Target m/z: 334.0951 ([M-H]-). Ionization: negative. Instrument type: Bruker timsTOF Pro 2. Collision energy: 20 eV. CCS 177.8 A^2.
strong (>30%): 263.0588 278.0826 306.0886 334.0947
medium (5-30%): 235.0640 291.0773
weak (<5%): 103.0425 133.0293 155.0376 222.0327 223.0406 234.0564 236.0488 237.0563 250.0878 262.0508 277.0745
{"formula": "C17H13N5O3", "fragments": "250.0878 C16H12NO2-", "rdbe": "14", "smiles": "n1nnc(-c2cccc(NC(=O)c3coc4ccc(OC)cc34)c2)[nH]1", "name": "5-methoxy-N-[3-(1H-1,2,3,4-tetrazol-5-yl)phenyl]-1-benzofuran-3-carboxamide"}
